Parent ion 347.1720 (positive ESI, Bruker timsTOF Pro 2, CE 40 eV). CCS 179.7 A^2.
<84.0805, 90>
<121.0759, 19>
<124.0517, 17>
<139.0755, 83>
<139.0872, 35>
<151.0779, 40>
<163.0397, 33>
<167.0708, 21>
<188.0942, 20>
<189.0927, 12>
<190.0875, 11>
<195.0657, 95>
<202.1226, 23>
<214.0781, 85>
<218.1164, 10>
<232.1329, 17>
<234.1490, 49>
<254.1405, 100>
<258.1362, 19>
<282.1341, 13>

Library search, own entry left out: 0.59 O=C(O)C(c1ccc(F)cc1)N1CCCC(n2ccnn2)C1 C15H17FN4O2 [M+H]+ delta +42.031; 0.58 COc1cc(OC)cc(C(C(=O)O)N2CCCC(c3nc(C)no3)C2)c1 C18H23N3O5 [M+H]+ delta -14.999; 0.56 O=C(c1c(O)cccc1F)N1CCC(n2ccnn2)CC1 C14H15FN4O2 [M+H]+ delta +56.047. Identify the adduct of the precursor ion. [M+H]+. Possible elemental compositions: C10H22N10O2S (-0.2 ppm), C17H22N4O4 (+1.8 ppm), C10H19FN10O3 (+6.2 ppm); 53 CHNOPSFCl formulas within 10 ppm. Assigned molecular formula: C17H22N4O4. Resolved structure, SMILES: COc1cc(OC)cc(C(C(=O)O)N2CCCC(n3ccnn3)C2)c1.
